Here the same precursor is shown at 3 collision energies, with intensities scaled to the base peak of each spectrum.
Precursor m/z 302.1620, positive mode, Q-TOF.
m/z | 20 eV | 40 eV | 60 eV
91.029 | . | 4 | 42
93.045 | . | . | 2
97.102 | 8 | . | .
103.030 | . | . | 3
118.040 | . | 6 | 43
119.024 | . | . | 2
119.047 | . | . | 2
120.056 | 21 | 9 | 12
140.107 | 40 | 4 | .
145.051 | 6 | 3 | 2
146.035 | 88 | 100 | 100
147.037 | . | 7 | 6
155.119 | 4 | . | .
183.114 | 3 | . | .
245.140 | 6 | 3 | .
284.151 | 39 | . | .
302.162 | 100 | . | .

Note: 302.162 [C15H20N5O2+] is the top peak at low CE, replaced by 146.035 [C7H4N3O+] once the energy is high.
Which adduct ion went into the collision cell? [M+H]+
What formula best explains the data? C15H19N5O2
Propose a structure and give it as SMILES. CCC1(CC)CNC(=O)C1NC(=O)c1cnc2cccnn12
